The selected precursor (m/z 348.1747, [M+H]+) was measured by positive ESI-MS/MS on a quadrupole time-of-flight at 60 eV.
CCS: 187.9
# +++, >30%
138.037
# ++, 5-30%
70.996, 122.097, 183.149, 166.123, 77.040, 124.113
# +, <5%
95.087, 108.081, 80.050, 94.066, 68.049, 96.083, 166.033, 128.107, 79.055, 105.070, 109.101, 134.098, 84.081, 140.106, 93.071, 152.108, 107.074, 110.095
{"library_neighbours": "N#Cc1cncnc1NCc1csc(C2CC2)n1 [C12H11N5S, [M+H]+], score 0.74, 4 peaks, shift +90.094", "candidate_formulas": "C18H25N3O2S (+1.9 ppm), C11H25F3N5O2P (-6.8 ppm), C11H26FN3O8 (-8.6 ppm); 51 CHNOPSFCl formulas within 10 ppm", "formula": "C18H25N3O2S", "smiles": "O=C(Cc1csc(C2CC2)n1)N1CC2(CCNCC2)C2COCC21"}
